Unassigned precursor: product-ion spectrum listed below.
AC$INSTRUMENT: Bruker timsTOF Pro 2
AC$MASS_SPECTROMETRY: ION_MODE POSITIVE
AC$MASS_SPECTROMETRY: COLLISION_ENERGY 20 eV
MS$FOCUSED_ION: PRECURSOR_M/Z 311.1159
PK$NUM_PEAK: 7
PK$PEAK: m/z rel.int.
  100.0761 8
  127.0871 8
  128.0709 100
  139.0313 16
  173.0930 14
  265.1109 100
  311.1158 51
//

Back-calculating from [M+H]+, 311.1159 - 1.0073 yields a neutral mass of 310.1086 Da.
Elemental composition C15H19ClN2O3 (+0.7 ppm, RDBE 7), picked from 44 formulas within 10 ppm.
Fragment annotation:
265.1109 C14H18ClN2O+, loss of formic acid (or H2O + CO) (CH2O2)
173.0930 C7H13N2O3+, loss of C8H7Cl
139.0313 C8H8Cl+, loss of C7H12N2O3
128.0709 C6H10NO2+, loss of C9H10ClNO
127.0871 C6H11N2O+, loss of C9H9ClO2
100.0761 C5H10NO+, loss of C10H10ClNO2
Here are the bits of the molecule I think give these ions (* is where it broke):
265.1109 *C1CCCN1CC(=O)NC(C)c1ccccc1Cl
173.0930 *NC(=O)CN1CCCC1C(=O)O
139.0313 *C(C)c1ccccc1Cl
128.0709 *CN1CCCC1C(=O)O
Structure: CC(NC(=O)CN1CCCC1C(=O)O)c1ccccc1Cl (C15H19ClN2O3).
